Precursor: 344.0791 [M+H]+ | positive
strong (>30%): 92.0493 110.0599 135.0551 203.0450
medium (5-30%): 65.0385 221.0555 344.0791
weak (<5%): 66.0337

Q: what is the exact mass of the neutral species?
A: 343.0724
Q: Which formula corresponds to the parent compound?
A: C17H14ClN3O3
Q: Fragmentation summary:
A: 203.0450 C10H7N2O3+, 135.0551 C7H7N2O+
Q: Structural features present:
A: amide; benzene ring; pyridine; pyrimidine; aryl chloride
Q: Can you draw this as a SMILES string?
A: Cc1ccn2c(=O)c(C(=O)NCc3ccccc3Cl)c(O)nc2c1
Q: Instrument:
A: Orbitrap ID-X, MSn scans merged into one pseudo-MS2
Q: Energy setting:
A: stepped or merged NCE 20/30/40/60
